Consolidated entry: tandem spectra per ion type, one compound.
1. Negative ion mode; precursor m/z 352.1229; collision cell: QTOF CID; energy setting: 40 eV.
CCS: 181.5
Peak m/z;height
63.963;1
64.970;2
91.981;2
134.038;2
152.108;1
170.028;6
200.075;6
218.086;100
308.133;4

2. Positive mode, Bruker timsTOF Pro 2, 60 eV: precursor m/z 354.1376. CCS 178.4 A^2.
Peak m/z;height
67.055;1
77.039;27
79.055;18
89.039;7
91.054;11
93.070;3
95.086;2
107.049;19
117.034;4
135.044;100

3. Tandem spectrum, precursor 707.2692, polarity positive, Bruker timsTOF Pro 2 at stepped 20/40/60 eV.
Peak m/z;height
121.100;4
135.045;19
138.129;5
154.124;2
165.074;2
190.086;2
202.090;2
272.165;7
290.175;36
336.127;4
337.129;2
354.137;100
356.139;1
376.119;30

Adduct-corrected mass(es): 353.1302 from 352.1229 as [M-H]-; 353.1303 from 354.1376 as [M+H]+; 353.1310 from 707.2692 as [2M+H]+.
{"formula": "C17H23NO5S", "fragments": "from the [2M+H]+ precursor, 354.137 C17H24NO5S+; 336.127 C17H22NO4S+; 138.129 C9H16N+; 135.045 C8H7O2+; 121.100 C9H13+", "smiles": "O=C(O)c1cccc(CS(=O)(=O)NCC2CCC3(CCCC3)O2)c1"}
